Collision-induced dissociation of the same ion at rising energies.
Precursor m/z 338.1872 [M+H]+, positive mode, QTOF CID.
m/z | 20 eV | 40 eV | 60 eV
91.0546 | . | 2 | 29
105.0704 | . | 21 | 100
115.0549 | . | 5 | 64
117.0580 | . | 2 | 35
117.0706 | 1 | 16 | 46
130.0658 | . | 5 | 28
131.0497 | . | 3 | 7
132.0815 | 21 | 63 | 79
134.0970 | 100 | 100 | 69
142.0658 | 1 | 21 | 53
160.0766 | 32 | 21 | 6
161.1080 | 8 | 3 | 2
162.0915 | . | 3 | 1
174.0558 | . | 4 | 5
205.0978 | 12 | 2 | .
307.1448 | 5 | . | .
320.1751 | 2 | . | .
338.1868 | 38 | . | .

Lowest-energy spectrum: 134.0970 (C9H12N+) on top. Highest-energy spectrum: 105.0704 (C8H9+) on top.
Question: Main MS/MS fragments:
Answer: 205.0978 C11H13N2O2+; 160.0766 C10H10NO+; 142.0658 C10H8N+; 134.0970 C9H12N+; 132.0815 C9H10N+; 130.0658 C9H8N+; 117.0706 C9H9+; 117.0580 C8H7N+
Question: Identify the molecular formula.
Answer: C20H23N3O2
Question: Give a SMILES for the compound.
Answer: CNC(=O)c1cccc(CCNC(=O)N2CCc3ccccc3C2)c1
